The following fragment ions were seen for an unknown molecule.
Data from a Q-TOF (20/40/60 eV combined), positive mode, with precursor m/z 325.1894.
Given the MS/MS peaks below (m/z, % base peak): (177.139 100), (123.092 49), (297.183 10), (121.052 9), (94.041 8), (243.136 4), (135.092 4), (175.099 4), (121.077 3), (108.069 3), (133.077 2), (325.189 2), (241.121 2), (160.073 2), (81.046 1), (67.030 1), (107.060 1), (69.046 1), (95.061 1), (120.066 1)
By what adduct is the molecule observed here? [M+H]+. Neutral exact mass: 324.1811. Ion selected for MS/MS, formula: C16H21N8+. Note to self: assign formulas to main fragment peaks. 177.139 C11H17N2+, 135.092 C8H11N2+, 123.092 C7H11N2+. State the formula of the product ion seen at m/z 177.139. C11H17N2+. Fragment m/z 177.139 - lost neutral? C5H4N6. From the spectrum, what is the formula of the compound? C16H20N8. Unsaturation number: 11. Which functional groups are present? aniline nitrogen; imidazole. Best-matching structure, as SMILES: CC1(C)CN(c2nccn3nnnc23)C1c1nccn1CC1CC1.
